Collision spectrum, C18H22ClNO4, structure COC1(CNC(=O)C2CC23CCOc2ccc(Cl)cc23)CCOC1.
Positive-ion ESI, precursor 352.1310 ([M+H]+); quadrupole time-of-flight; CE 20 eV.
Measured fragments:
strong, above 30% of base peak: [83.0506,221.0374,320.1063,352.1328]
medium, 5-30%: [185.0601,193.0432]
weak, below 5%: [82.0667,100.0767]
CCS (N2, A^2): 187.0
